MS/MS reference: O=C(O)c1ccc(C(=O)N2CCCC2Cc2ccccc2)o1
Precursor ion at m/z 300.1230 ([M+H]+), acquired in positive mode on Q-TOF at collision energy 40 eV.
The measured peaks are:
strong (>30%): 139.003 [C6H3O4+]
medium (5-30%): 91.055 [C7H7+] 95.014 [C5H3O2+] 117.071 [C9H9+]
weak (<5%): 145.102 [C11H13+]
